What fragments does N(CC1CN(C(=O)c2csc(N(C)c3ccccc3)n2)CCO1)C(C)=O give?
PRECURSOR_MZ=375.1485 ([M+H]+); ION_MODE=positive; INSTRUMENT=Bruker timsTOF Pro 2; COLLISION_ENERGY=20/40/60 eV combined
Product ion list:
dominant [>30%]: 375.1491 [C18H23N4O3S+]	217.0437 [C11H9N2OS+]	189.0490 [C10H9N2S+]. intermediate [5-30%]: 118.0658	149.0302	235.0540 [C11H11N2O2S+]	333.1384 [C16H21N4O2S+]	260.0857 [C13H14N3OS+]	161.0179 [C8H5N2S+]. minor [<5%]: 162.0381	77.0390 [C6H5+]	136.0223	174.0257 [C9H6N2S+]	148.0224	116.0502	106.0657 [C7H8N+].
